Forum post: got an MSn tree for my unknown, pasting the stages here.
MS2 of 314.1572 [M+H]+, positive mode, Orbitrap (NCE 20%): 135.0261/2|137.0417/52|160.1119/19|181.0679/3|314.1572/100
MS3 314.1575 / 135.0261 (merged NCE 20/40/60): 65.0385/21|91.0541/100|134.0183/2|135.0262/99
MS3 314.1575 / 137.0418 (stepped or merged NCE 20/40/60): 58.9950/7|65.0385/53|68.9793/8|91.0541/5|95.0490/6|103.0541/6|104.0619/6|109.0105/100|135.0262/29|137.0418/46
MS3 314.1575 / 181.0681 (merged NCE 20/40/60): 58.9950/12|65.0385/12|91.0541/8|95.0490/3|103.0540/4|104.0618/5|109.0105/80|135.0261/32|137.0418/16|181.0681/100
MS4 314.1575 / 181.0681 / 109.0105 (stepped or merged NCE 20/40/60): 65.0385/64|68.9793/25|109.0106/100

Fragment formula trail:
C19H24NOS+, minus C11H17NO gives C8H7S+
C19H24NOS+, minus C11H15NO gives C8H9S+
C19H24NOS+, minus C9H11N gives C10H13OS+, minus C4H8O gives C6H5S+
1. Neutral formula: C19H23NOS
2. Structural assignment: c1ccc(SCCOCCN2CCc3ccccc3C2)cc1
